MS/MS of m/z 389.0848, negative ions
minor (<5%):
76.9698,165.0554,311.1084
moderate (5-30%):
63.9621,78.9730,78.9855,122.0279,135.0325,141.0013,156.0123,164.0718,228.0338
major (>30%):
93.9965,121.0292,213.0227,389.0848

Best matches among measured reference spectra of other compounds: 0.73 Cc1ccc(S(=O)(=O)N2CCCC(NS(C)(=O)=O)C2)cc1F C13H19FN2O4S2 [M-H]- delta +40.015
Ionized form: [M-H]-
What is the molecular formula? C15H22N2O6S2
Formula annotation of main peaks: 228.0338 C9H10NO4S-; 213.0227 C9H9O4S-; 141.0013 C6H5O2S-; 121.0292 C7H5O2-; 93.9965 CH4NO2S-; 78.9855 CH3O2S-; 78.9730 HNO2S-; 63.9621 O2S-
Moieties: ester, sulfonamide, benzene ring, piperidine
Give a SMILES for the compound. CCOC(=O)c1cccc(S(=O)(=O)N2CCCC(NS(C)(=O)=O)C2)c1
MS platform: Orbitrap ID-X
CE: merged NCE 20/30/45/60
